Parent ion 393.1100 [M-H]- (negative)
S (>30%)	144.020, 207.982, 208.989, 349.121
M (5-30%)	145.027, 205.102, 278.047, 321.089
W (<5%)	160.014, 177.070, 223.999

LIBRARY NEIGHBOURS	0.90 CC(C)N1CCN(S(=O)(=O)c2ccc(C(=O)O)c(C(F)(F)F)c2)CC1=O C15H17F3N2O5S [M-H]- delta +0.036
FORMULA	C16H21F3N2O4S
FRAGMENTS	349.121 C15H20F3N2O2S-, 321.089 C13H16F3N2O2S-, 278.047 C11H11F3NO2S-, 208.989 C7H4F3O2S-, 207.982 C7H3F3O2S-, 205.102 C8H17N2O2S-, 145.027 C7H4F3-, 144.020 C7H3F3-
NEUTRAL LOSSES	CO2 (carbon dioxide) to 349.121
SMILES	CCN(C)CC1CCN(S(=O)(=O)c2ccc(C(=O)O)c(C(F)(F)F)c2)C1
INSTRUMENT	Bruker timsTOF Pro 2
COLLISION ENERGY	40 eV
CCS	181.4
